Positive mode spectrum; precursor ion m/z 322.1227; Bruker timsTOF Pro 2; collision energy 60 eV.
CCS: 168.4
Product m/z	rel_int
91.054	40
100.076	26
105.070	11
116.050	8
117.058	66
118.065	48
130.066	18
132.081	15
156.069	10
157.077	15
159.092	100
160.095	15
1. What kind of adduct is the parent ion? [M+H]+
2. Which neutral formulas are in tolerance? C15H19N3O3S (+2.2 ppm), C11H19N3O8 (-5.6 ppm), C14H22Cl2FN3 (-6.4 ppm); 53 CHNOPSFCl formulas within 10 ppm
3. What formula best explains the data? C15H19N3O3S
4. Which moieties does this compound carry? amide, sulfone, benzene ring, imidazole
5. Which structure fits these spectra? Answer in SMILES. CC(=O)NCCCS(=O)(=O)c1nccn1-c1ccccc1C
